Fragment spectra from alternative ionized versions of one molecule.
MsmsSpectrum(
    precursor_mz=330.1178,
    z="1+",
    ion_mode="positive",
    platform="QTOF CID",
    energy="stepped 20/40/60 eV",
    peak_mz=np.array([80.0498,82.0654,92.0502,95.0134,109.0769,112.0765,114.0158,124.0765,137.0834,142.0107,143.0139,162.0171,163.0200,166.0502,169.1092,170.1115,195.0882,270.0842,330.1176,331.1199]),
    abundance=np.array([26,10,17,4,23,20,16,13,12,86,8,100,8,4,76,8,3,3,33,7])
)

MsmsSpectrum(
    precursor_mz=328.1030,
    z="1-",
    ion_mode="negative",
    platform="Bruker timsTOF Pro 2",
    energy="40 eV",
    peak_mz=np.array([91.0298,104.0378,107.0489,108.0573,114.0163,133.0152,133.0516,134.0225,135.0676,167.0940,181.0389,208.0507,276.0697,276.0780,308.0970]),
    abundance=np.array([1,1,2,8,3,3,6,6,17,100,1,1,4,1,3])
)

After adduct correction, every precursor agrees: 329.1105 from 330.1178 as [M+H]+, 329.1103 from 328.1030 as [M-H]-.
- What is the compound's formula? C13H14F3N5O2
- Product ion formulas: from the [M+H]+ precursor, 162.0171 C6H3F3NO+, 112.0765 C6H10NO+, 95.0134 C5H3O2+, 82.0654 C5H8N+, 80.0498 C5H6N+
- Structure, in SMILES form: COC1CN(C(=O)c2c[nH]c(C(F)(F)F)c2)CC1c1c[nH]nn1
